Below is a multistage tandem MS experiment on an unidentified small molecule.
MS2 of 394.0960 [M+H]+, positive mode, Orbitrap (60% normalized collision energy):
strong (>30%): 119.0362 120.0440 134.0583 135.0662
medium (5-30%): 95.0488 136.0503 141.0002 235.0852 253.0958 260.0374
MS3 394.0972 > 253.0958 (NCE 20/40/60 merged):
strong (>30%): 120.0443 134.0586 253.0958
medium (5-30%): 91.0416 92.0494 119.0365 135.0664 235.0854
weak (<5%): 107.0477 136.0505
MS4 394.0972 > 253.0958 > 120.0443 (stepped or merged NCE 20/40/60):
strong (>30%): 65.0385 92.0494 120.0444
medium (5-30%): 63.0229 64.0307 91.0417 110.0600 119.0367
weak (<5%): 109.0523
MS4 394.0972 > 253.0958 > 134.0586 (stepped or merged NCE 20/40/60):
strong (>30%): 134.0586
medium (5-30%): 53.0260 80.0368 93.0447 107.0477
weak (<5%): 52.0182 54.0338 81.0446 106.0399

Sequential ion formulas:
C19H16N5O3S+ -(C6H5O2S)-> C13H11N5O+ -(C6H5N4)-> C7H6NO+
C19H16N5O3S+ -(C6H5O2S)-> C13H11N5O+ -(C7H5NO)-> C6H6N4+
Formula: C19H15N5O3S
Smiles: c1(S(=O)(=O)Nc2ccc(C(=O)Nc3nc4ccncc4[nH]3)cc2)ccccc1
